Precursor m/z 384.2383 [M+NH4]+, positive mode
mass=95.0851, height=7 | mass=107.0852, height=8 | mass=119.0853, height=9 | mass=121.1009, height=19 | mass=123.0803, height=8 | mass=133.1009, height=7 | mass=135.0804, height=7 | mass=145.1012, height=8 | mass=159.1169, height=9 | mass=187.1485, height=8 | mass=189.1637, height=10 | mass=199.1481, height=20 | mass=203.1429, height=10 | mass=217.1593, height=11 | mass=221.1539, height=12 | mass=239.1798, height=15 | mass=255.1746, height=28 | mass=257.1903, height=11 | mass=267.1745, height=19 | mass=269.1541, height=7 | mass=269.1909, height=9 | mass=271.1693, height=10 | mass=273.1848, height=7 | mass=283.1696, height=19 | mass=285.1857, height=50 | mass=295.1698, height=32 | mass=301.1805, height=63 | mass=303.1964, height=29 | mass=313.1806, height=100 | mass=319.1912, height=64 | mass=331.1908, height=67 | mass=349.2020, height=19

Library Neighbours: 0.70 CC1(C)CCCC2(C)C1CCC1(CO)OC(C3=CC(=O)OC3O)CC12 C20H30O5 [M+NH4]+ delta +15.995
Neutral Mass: 366.2042
Formula: C20H30O6
Fragments: 331.1908 C20H27O4+; 319.1912 C19H27O4+; 313.1806 C20H25O3+
Smiles: CC1CCC2(C)C(CC(O)C(O)C23CO3)C1(C)CCC1=CC(O)OC1=O
Name: challenge-230
Instrument: Orbitrap ID-X
Collision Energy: 20% (normalized)
